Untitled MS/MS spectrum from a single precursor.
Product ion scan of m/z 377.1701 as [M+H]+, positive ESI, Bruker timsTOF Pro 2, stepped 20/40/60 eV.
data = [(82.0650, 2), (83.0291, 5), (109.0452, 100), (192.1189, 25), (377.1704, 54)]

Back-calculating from [M+H]+, 377.1701 - 1.0073 yields a neutral mass of 376.1628 Da.
99 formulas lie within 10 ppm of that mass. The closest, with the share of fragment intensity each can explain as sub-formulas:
C13H25FN8S2 +0.2 ppm, 100%
C18H19F3N6 +1.3 ppm, 100%
C15H20F4N6O -1.7 ppm, 100%
C20H25FN2O2S +2.0 ppm, 100%
Equally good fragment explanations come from C20H25FN2O2S and C18H19F3N6. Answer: C20H25FN2O2S, with +2.0 ppm error and RDBE 9.
Fragments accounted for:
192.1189 C12H15FN+, loss of C8H11NO2S
109.0452 C7H6F+, loss of C13H20N2O2S; fluorobenzyl
Substructures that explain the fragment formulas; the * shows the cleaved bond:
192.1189 *C1CCN(Cc2ccccc2F)CC1
109.0452 *Cc1ccccc1F
Output: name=4-ethyl-N-{1-[(2-fluorophenyl)methyl]piperidin-4-yl}benzene-1-sulfonamide; formula=C20H25FN2O2S; smiles=CCc1ccc(S(=O)(=O)NC2CCN(Cc3ccccc3F)CC2)cc1
